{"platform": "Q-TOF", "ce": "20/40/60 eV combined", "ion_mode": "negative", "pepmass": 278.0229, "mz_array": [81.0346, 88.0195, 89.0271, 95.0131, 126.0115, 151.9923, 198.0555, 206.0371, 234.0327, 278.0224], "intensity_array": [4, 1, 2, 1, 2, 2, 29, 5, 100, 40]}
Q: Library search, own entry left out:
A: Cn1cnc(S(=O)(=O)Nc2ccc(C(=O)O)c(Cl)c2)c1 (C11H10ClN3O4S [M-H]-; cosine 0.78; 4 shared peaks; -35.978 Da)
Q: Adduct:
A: [M-H]-
Q: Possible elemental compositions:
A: C13H10ClNO4 (+1.2 ppm), C7H13F3NO3PS (-1.5 ppm), C9H8F3N3O2S (+4.5 ppm), C8H10ClF4NO3 (+5.9 ppm); 45 CHNOPSFCl formulas within 10 ppm
Q: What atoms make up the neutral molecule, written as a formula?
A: C13H10ClNO4
Q: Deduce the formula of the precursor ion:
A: C13H9ClNO4-
Q: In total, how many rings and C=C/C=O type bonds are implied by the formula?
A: 9
Q: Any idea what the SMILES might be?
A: c1c(NC(=O)c2ccc(C)o2)cc(Cl)cc1C(=O)O
